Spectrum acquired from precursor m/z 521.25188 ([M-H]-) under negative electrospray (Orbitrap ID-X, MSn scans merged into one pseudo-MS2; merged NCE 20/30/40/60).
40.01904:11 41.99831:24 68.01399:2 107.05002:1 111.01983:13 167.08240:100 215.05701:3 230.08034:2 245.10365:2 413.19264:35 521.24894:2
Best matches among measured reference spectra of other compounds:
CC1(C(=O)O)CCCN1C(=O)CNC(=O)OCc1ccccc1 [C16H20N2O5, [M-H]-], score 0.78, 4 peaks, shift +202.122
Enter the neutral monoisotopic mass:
522.2591
Formula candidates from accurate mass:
C27H34N6O5 (+0.2 ppm), C16H37ClF2N10O5 (-2.6 ppm), C24H40F2N2O6S (+3.1 ppm), C18H41Cl2FN8O4 (-3.9 ppm), C19H39ClN10O3S (-4.6 ppm); 142 CHNOPSFCl formulas within 5 ppm
MolecularFormula:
C27H34N6O5
Which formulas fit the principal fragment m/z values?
413.19264 C20H25N6O4-; 215.05701 C10H7N4O2-; 167.08240 C8H11N2O2-; 41.99831 CNO-; 40.01904 C2H2N-
Identify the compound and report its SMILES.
C1C(C(=O)NC(C)(C)C)N(C(=O)OCc2ccccc2)CCN1c1nc(N)c2cc(OC)c(OC)cc2n1
